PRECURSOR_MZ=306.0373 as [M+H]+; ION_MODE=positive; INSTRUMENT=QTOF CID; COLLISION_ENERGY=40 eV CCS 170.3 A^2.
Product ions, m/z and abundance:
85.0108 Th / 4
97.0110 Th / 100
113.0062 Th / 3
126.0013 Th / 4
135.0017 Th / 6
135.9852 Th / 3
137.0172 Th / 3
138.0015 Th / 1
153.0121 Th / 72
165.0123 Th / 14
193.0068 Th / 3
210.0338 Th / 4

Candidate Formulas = C13H11N3O2S2 (+2.5 ppm), C12H7N3O7 (+5.3 ppm), C7H14Cl2FN5OS (+6.6 ppm), C13H6ClF2N5 (+6.7 ppm), C9H8F5NO5 (-7.3 ppm); 66 CHNOPSFCl formulas within 10 ppm
Formula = C13H11N3O2S2
Fragments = 165.0123 C7H5N2OS+; 153.0121 C6H5N2OS+; 97.0110 C5H5S+
Smiles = O=C(Cn1cnc2ccsc2c1=O)NCc1cccs1
